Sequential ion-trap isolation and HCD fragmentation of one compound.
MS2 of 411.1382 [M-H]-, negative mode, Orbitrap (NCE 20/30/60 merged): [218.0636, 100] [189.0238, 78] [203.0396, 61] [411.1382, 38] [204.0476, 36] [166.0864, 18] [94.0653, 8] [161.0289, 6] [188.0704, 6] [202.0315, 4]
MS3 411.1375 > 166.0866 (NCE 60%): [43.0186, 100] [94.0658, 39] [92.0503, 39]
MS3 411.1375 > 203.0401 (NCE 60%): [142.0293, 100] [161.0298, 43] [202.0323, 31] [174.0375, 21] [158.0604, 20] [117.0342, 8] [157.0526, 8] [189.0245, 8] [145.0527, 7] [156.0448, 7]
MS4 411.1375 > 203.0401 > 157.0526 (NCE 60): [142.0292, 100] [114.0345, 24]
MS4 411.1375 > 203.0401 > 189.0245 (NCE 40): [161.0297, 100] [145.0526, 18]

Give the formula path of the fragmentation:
C22H23N2O4S- -(C13H11NO2S)-> C9H12NO2-
C22H23N2O4S- -(C11H14NO3)-> C11H9NOS- -(CH2S)-> C10H7NO-
C22H23N2O4S- -(C11H14NO3)-> C11H9NOS- -(CH2)-> C10H7NOS-
Candidate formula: C22H24N2O4S. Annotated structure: CCOC(=O)c1c(C)[nH]c(C(=O)CSc2cc(C)c3ccc(OC)cc3n2)c1C. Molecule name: ethyl 5-{[(7-methoxy-4-methyl-2-quinolinyl)sulfanyl]acetyl}-2,4-dimethyl-1H-pyrrole-3-carboxylate.
